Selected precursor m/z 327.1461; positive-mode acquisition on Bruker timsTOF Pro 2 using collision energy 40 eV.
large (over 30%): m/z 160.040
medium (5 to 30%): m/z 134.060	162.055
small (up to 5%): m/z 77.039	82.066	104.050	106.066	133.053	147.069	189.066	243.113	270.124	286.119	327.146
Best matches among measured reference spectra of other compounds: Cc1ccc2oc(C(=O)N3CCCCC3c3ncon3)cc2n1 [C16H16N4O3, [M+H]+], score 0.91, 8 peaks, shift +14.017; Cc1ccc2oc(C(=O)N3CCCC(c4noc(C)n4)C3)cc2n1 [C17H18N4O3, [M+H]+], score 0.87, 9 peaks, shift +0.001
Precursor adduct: [M+H]+
So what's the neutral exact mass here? 326.1379
What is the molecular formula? C17H18N4O3
What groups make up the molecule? amide; pyridine; piperidine; furan
Output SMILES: Cc1ccc2oc(C(=O)N3CCC(c4nc(C)no4)CC3)cc2n1
